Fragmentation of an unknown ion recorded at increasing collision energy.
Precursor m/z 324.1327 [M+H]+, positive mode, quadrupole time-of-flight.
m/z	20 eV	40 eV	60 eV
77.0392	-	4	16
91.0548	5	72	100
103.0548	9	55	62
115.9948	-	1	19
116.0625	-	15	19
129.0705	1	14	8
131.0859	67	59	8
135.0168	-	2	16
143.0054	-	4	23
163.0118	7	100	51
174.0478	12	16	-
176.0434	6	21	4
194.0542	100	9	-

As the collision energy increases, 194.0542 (C6H7F3N3O+) gives way to 91.0548 (C7H7+) as the dominant ion.
{"fragments": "194.0542 C6H7F3N3O+; 176.0434 C6H5F3N3+; 174.0478 C6H6F2N3O+; 163.0118 C5H2F3N2O+; 143.0054 C5HF2N2O+; 135.0168 C4H2F3N2+; 131.0859 C10H11+; 103.0548 C8H7+", "formula": "C16H16F3N3O", "smiles": "CN(CC1(c2ccccc2)CC1)C(=O)c1nc[nH]c1C(F)(F)F"}
